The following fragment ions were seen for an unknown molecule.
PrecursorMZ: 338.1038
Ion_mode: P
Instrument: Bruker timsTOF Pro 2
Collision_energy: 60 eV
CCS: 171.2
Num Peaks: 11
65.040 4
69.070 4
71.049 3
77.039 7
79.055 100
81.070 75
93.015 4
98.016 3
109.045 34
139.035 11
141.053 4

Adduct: [M+H]+
Formula: C14H18F3NO3S
Smiles: O=S(=O)(NC1CCCOCC1)c1ccc(CC(F)(F)F)cc1
